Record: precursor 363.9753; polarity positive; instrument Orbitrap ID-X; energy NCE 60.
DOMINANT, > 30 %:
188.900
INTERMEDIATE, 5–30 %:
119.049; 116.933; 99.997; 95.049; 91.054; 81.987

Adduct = [M+H]+
Formula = C14H10BrN3O2S
Groups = amide; benzene ring; thiophene; aryl bromide
Smiles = Cc1ccc(-c2nnc(NC(=O)c3ccc(Br)s3)o2)cc1
Name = KKL-10
